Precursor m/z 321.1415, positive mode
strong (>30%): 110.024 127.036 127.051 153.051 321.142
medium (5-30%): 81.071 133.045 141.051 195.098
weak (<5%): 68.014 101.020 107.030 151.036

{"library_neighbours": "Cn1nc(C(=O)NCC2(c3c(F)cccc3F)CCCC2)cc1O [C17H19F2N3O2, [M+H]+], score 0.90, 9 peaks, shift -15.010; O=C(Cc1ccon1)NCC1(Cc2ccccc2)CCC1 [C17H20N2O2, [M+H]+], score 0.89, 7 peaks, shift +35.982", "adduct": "[M+H]+", "candidate_formulas": "C17H18F2N2O2 (+1.8 ppm), C7H16F4N8O2 (+3.1 ppm), C15H23F2O3P (-3.3 ppm), C14H22ClF5 (+3.8 ppm), C12H18F6N2O (+5.9 ppm); 44 CHNOPSFCl formulas within 10 ppm", "formula": "C17H18F2N2O2", "fragments": "127.051 C5H7N2O2+; 127.036 C7H5F2+; 110.024 C5H4NO2+", "smiles": "Cc1ocnc1C(=O)NCC1(c2cccc(F)c2F)CCCC1", "instrument": "Bruker timsTOF Pro 2", "collision_energy": "stepped 20/40/60 eV", "ccs": "167.5"}
